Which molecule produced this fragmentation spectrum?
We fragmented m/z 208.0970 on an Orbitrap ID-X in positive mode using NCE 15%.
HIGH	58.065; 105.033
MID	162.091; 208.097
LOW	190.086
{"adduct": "[M+H]+", "formula": "C11H13NO3", "smiles": "CC(C)(NC(=O)c1ccccc1)C(=O)O", "name": "N-benzoyl-2-methylalanine"}
